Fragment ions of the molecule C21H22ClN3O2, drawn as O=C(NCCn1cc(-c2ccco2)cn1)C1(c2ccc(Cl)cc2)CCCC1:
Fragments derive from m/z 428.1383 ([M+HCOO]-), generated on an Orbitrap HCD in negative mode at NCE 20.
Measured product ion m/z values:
44.998[100] 382.133[99][C21H21ClN3O2-] 177.047[18][C11H10Cl-] 133.040[13][C7H5N2O-] 382.076[3]
